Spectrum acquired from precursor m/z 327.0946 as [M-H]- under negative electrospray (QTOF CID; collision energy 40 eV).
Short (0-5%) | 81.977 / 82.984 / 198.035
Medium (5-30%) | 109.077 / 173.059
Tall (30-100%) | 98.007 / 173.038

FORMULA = C13H20N4O2S2
SMILES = CCC(NS(=O)(=O)c1cnn(C(C)C)c1)c1ncc(C)s1
